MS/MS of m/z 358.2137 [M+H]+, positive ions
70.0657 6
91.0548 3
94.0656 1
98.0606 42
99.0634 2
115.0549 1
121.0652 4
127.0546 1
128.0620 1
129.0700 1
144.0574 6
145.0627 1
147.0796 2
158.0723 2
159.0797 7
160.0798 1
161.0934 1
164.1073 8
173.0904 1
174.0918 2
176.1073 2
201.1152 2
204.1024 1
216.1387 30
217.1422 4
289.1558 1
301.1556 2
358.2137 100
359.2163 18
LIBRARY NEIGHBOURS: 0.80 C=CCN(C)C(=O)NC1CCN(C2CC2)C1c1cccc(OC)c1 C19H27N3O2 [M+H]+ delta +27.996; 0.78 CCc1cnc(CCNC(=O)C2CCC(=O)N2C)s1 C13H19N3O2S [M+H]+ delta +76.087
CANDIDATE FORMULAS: C20H27N3O3 (+3.3 ppm), C12H32ClN7OS (-3.7 ppm), C16H33ClFNO4 (-5.0 ppm); 40 CHNOPSFCl formulas within 10 ppm
FORMULA: C20H27N3O3
GROUPS: amide, lactam, methoxy, tertiary amine, benzene ring, pyrrolidine
SMILES: COc1cccc(C2C(NC(=O)C3CCC(=O)N3C)CCN2C2CC2)c1
INSTRUMENT: Bruker timsTOF Pro 2
COLLISION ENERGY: 20/40/60 eV combined
